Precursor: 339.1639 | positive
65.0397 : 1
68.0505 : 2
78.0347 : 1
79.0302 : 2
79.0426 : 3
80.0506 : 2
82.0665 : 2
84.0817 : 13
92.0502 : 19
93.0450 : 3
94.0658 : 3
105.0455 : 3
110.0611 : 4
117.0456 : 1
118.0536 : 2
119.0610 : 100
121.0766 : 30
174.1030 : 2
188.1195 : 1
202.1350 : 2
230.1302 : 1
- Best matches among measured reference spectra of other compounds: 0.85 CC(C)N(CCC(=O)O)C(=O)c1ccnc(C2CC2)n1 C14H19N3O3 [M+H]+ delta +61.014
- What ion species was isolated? [M+H]+
- Suggest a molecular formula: C16H20F2N4O2
- Structurally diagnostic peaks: 84.0817 = tetrahydropyridinium (piperidine type)
- Structure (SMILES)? O=C(NCC(F)F)C1CCCCN1C(=O)c1ccnc(C2CC2)n1
- Instrument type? Bruker timsTOF Pro 2
- CE: 60 eV
- Collision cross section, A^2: 178.7
